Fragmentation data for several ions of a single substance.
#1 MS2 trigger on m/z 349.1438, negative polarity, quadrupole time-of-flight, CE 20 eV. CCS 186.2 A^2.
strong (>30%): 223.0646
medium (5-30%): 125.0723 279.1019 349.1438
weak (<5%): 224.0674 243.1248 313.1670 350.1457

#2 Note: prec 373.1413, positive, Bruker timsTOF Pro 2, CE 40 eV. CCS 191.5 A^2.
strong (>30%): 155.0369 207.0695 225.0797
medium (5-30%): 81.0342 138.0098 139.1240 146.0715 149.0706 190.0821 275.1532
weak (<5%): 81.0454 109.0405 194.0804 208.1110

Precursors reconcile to 350.1511 from 349.1438 as [M-H]-, 350.1521 from 373.1413 as [M+Na]+.
FORMULA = C17H23ClN4O2
FRAGMENTS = from the [M-H]- precursor, 313.1670 C17H21N4O2-; 279.1019 C13H16ClN4O-; 223.0646 C11H12ClN2O-; 125.0723 C6H9N2O-
SMILES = CCCC(=O)Nc1ccc(Cl)c(NCc2noc(C(C)(C)C)n2)c1
NAME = N-(3-{[(5-tert-butyl-1,2,4-oxadiazol-3-yl)methyl]amino}-4-chlorophenyl)butanamide
